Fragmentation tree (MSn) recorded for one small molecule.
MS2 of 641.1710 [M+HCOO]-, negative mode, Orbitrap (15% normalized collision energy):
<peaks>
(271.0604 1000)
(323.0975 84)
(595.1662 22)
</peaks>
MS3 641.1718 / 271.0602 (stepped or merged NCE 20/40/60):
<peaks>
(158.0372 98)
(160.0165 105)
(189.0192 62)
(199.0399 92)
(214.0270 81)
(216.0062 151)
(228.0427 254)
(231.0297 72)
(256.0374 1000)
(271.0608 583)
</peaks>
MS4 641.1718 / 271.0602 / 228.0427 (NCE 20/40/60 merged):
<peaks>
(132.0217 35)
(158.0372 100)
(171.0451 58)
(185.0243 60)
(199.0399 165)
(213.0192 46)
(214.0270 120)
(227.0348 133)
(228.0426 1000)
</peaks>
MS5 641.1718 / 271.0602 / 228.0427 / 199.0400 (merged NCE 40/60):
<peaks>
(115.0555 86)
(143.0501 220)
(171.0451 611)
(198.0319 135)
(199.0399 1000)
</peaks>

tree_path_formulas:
C28H33O17-, minus C13H22O12 gives C15H11O5-, minus C2H3O gives C13H8O4-, minus CHO gives C12H7O3-
Formula	C27H32O15
Name	Isorubrofusarin-6-O-|A-gentiobioside
Smiles	COc1cc(OC2OC(COC3OC(CO)C(O)C(O)C3O)C(O)C(O)C2O)c2c(c1)cc(O)c1c(=O)cc(C)oc12
